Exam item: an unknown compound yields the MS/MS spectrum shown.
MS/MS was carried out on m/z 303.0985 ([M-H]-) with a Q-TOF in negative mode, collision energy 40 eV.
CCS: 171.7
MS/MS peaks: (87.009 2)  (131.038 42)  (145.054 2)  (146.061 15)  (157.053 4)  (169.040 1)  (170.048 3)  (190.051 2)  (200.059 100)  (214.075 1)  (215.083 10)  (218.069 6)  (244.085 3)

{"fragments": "200.059 C11H8N2O2-; 146.061 C9H8NO-; 131.038 C8H5NO-", "formula": "C15H16N2O5", "groups": "carboxylic acid, amide, methoxy, benzene ring, indole, morpholine", "smiles": "COc1ccc2[nH]c(C(=O)N3CCOC(C(=O)O)C3)cc2c1"}
